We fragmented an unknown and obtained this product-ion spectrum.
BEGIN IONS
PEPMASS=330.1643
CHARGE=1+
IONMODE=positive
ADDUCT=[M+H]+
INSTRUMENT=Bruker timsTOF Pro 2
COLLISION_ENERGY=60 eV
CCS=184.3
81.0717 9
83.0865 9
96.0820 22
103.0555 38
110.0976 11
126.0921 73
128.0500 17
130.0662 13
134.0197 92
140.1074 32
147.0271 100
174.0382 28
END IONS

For [M+H]+ the neutral molecule weighs 330.1643 - 1.0073 = 329.1570.
40 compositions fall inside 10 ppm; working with C18H23N3OS (+2.6 ppm; RDBE 9).
Fragment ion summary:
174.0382 C10H8NS+, loss of C8H16N2O
140.1074 C8H14NO+, loss of C10H10N2S
126.0921 C7H12NO+, loss of C11H12N2S
110.0976 C7H12N+, loss of C11H12N2OS
96.0820 C6H10N+, loss of C12H14N2OS
83.0865 C6H11+, loss of C12H13N3OS
81.0717 C6H9+, loss of C12H15N3OS
Q: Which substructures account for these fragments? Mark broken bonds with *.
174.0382 *Cc1ncc(-c2ccccc2)s1
110.0976 *CC1CCN(C*)CC1
The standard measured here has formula C18H23N3OS and structure c1ccccc1-c1cnc(CN2CCC(CC(=O)NC)CC2)s1.
Isomers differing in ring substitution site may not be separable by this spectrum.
